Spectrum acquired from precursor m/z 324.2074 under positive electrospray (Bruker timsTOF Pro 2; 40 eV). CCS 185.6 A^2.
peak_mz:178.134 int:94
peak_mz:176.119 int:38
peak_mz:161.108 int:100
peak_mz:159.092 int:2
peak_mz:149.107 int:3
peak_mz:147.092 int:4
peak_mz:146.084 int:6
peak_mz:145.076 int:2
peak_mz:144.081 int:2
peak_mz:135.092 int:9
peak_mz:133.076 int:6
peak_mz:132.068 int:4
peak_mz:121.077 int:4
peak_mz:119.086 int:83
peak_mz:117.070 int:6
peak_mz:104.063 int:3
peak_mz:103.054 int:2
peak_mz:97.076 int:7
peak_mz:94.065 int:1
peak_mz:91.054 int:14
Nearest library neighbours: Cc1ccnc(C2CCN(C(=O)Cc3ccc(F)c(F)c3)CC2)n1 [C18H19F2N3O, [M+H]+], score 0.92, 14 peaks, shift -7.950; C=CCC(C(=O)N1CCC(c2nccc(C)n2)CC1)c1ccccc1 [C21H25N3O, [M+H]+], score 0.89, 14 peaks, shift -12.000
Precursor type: [M+H]+
Neutral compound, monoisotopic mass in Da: 323.1998
Candidate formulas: C20H25N3O (+1.1 ppm), C16H31ClFNO2 (-8.1 ppm), C17H29N3OS (-9.3 ppm); 16 CHNOPSFCl formulas within 10 ppm
Which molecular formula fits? C20H25N3O
Elemental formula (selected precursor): C20H26N3O+
Formula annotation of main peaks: 178.134 C10H16N3+; 176.119 C10H14N3+; 161.108 C10H13N2+; 119.086 C9H11+; 91.054 C7H7+
Compound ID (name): 2-(4-ethylphenyl)-1-[4-(4-methylpyrimidin-2-yl)piperidin-1-yl]ethan-1-one
Proposed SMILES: c1(C)ccnc(C2CCN(C(=O)Cc3ccc(CC)cc3)CC2)n1
